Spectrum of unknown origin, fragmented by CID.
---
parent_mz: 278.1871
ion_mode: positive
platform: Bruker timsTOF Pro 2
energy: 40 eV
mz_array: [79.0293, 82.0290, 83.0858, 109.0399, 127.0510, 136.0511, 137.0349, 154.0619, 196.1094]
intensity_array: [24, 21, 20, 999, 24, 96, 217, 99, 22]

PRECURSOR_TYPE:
[M+H]+
Exact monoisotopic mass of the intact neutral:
277.1790
Best-matching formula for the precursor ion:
C15H24N3O2+
Top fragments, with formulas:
154.0619 C6H8N3O2+, 137.0349 C6H5N2O2+, 109.0399 C5H5N2O+
Q: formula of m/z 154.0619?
C6H8N3O2+
What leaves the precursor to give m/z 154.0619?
C9H16
Elemental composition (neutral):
C15H23N3O2
Degrees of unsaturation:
6
Structural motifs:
amide; methoxy
Give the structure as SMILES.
COc1cncc(C(=O)N(C(C)C)C2CCCCC2)n1
